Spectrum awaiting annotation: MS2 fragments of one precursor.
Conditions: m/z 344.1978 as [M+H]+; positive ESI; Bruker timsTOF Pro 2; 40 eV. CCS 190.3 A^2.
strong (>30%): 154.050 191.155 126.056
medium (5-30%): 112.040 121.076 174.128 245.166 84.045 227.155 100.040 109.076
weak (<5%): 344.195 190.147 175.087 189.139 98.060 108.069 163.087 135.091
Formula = C19H25N3O3
Smiles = O=C(CCN1C(=O)CCC1=O)Nc1cccc(N2CCCCCC2)c1
Name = N-[3-(azepan-1-yl)phenyl]-3-(2,5-dioxopyrrolidin-1-yl)propanamide
